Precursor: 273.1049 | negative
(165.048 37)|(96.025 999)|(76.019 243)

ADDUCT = [M-H]-
CANDIDATE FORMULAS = C15H15FN2O2 (+1.5 ppm), C7H19FN4O4S (+3.9 ppm), C10H18N4O3S (+8.1 ppm); 25 CHNOPSFCl formulas within 10 ppm
FORMULA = C15H15FN2O2
FRAGMENTS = 165.048 C8H6FN2O-; 96.025 C5H3FN-; 76.019 C5H2N-
SMILES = O=C(NC(CO)Cc1ccccc1)c1cncc(F)c1
INSTRUMENT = Bruker timsTOF Pro 2
COLLISION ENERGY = 60 eV
CCS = 163.1
